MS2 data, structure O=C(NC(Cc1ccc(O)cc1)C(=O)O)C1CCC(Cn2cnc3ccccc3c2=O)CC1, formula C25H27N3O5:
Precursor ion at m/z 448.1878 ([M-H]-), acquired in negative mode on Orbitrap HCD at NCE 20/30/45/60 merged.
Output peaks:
over 30%: 145.0398,189.0545
5 to 30%: 107.0494,119.0495,163.0391,180.0653,190.0579,448.1855
up to 5%: 93.0339,174.0315
